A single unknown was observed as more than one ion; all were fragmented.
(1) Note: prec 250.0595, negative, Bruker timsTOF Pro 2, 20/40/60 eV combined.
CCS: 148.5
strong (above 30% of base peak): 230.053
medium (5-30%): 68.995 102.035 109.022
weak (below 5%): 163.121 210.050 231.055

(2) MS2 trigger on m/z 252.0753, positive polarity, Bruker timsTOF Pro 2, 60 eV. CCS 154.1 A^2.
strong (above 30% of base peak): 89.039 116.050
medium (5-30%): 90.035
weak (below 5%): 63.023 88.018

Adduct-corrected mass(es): 251.0668 from 250.0595 as [M-H]-, 251.0680 from 252.0753 as [M+H]+.
Formula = C12H8F3N3
Fragments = from the [M-H]- precursor, 230.053 C12H6F2N3-, 109.022 C5H2FN2-, 102.035 C7H4N-, 68.995 CF3-
Smiles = N#Cc1ccc(Cn2ccc(C(F)(F)F)n2)cc1
Name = 4-{[3-(trifluoromethyl)-1H-pyrazol-1-yl]methyl}benzonitrile
